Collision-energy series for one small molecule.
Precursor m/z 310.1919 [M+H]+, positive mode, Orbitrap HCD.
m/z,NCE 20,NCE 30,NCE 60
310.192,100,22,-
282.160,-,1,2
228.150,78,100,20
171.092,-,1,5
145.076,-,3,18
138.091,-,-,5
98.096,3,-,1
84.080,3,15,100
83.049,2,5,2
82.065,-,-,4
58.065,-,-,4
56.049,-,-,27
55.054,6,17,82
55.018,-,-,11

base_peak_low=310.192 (C19H24N3O+); base_peak_high=84.080 (C5H10N+)
FRAGMENTS	228.150 C14H18N3+; 145.076 C9H9N2+; 84.080 C5H10N+; 56.049 C3H6N+; 55.054 C4H7+; 55.018 C3H3O+
FORMULA	C19H23N3O
SMILES	c1nn(-c2ccccc2)cc1C1CCN(C(=O)C2CCC2)CC1
NAME	1-CYCLOBUTANECARBONYL-4-(1-PHENYL-1H-PYRAZOL-4-YL)PIPERIDINE
